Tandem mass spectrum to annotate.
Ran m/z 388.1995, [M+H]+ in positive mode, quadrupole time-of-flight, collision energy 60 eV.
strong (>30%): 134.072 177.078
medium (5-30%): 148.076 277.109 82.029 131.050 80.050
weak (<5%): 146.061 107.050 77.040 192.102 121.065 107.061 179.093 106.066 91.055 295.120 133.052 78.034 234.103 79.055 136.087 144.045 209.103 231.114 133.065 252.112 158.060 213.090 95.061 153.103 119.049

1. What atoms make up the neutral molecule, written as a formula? C19H25N5O4
2. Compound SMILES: COCc1nc2n(n1)CC(NC(=O)N1CCOC(c3cccc(O)c3)C1)CC2
